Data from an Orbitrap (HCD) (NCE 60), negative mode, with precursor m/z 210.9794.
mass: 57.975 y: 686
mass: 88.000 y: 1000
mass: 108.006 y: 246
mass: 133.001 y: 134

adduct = [M-H]-
formula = C5H3F3N2O2S
smiles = Nc1nc(C(=O)O)c(C(F)(F)F)s1
